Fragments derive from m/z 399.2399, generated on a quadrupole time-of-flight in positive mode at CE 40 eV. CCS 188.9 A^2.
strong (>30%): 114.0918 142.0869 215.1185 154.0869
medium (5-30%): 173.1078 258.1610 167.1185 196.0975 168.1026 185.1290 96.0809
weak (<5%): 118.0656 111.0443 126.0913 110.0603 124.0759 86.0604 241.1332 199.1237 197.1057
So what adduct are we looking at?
[M+H]+
Provide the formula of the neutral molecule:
C22H30N4O3
Best-matching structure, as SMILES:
CNC(=O)CCCCC(=O)N1CCOCC1c1c(C)nn(-c2ccccc2)c1C
Identified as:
6-[3-(3,5-dimethyl-1-phenyl-1H-pyrazol-4-yl)morpholin-4-yl]-N-methyl-6-oxohexanamide
